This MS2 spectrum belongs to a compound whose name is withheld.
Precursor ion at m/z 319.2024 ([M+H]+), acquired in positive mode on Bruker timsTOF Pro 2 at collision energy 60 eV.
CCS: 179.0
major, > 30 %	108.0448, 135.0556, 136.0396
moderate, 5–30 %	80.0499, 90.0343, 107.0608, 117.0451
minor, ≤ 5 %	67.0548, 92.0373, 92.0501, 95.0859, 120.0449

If [M+H]+ is correct, the neutral compound is 319.2024 - 1.0073 = 318.1951 Da.
Tolerance 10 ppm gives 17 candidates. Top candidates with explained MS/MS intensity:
C11H26N8OS +0.3 ppm, 31%
C18H26N2O3 +2.5 ppm, 100%
C16H23FN6 -5.3 ppm, 33%
C12H27N6O2P +5.7 ppm, 31%
C11H23FN8O2 +7.3 ppm, 31%
Since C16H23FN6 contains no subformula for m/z 136.0396, and C18H26N2O3 yields C7H6NO2+, the latter is preferred.
Formula C18H26N2O3 matches the most product ion signal (+2.5 ppm, 7 rings plus double bonds).
Major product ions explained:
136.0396 C7H6NO2+, loss of C11H21NO
135.0556 C7H7N2O+, loss of C11H20O2
117.0451 C7H5N2+, loss of C11H22O3
108.0448 C6H6NO+, loss of C12H21NO2
107.0608 C6H7N2+, loss of C12H20O3
90.0343 C6H4N+, loss of C12H23NO3
80.0499 C5H6N+, loss of C13H21NO3
Fragment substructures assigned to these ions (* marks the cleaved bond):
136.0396 *Oc1nc(C)ccc1C(*)=O
108.0448 *Oc1nc(C)ccc1*
90.0343 *c1ccc(C)nc1*
Formula C18H26N2O3 - structure CCOc1nc(C)ccc1C(=O)N1CCOCC12CCCCC2.
